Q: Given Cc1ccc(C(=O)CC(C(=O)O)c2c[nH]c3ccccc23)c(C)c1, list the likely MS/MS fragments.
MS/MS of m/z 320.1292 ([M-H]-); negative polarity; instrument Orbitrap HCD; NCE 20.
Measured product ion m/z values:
n;peak_mz;Relative intensity
1;116.050;100
2;142.066;2
3;147.081;28
4;159.081;10
5;203.071;9
6;276.138;7
